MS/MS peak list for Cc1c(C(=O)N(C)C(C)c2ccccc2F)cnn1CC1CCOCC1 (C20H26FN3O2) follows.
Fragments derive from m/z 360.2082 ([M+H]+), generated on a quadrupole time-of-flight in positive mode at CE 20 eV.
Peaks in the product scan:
+++, > 30 %: 238.1558 [C12H20N3O2+]; 360.2089 [C20H27FN3O2+]
++, 5–30 %: 99.0806 [C6H11O+]; 123.0611 [C8H8F+]; 207.1139 [C11H15N2O2+]
+, ≤ 5 %: 181.1345
Collision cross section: 189.6
